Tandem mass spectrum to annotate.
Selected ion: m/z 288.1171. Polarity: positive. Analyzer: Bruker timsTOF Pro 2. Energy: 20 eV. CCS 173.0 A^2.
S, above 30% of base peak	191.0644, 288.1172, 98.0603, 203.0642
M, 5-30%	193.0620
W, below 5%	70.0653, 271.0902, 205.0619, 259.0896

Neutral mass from [M+H]+: 288.1171 - 1.0073 = 287.1098 Da.
31 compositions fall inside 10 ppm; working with C15H17N3OS (+2.1 ppm; RDBE 9).
What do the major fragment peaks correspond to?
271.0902 C15H15N2OS+, loss of ammonia (H3N)
203.0642 C11H11N2S+, loss of C4H7NO
191.0644 C10H11N2S+, loss of C5H7NO
98.0603 C5H8NO+, loss of C10H10N2S
70.0653 C4H8N+, loss of C11H10N2OS; pyrrolinium (proline/pyrrolidine immonium)
Cleavage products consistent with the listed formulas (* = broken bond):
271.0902 *CCC(C*)C(=O)Nc1ncc(-c2ccccc2C)s1
191.0644 *Nc1ncc(-c2ccccc2C)s1
98.0603 *C(=O)C1CCNC1
70.0653 *C1CCNC1
Hence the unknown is Cc1ccccc1-c1cnc(NC(=O)C2CCNC2)s1, corresponding to C15H17N3OS.
